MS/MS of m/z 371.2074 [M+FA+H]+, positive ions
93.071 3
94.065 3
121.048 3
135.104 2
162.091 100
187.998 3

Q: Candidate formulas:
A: C19H32S2 (+0.3 ppm), C19H24N4O (-1.1 ppm), C14H24F4N4 (+2.9 ppm), C12H29N4O4P (+6.2 ppm); 22 CHNOPSFCl formulas within 10 ppm
Q: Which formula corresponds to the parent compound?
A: C19H24N4O
Q: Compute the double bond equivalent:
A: 10
Q: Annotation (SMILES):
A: C(NC(=O)c1cc(C)n(C2CC2)c1C)(c1nccc(C)n1)C1CC1
Q: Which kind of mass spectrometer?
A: Bruker timsTOF Pro 2
Q: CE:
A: 40 eV
Q: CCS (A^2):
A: 197.6
